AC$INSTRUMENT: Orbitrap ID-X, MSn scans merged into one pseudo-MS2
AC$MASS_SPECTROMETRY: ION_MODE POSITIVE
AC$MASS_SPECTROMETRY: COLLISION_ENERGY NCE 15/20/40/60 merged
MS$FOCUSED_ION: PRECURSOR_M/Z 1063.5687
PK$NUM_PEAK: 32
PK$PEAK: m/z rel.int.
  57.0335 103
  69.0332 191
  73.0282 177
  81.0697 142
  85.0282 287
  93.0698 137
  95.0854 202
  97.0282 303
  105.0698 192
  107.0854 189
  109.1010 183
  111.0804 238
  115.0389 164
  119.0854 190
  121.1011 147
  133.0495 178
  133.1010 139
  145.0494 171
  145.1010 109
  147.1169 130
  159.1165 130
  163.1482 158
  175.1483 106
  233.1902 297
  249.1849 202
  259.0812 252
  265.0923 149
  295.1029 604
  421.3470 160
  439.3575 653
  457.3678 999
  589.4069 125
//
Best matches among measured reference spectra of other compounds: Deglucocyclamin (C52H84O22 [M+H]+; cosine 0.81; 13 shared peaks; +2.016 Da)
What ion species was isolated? [M+H]+
Q: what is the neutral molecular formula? C52H86O22
State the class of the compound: Triterpenoids
Detected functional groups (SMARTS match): alcohol; glycoside
Resolved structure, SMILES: CC1(C)CCC23COC4(CCC5C6(C)CCC(OC7OCC(OC8OC(CO)C(O)C(O)C8OC8OCC(O)C(O)C8O)C(O)C7OC7OC(CO)C(O)C(O)C7O)C(C)(CO)C6CCC5(C)C4(C)CC2O)C3C1
Name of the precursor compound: desglucoanagalloside B
Family-level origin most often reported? Primulaceae
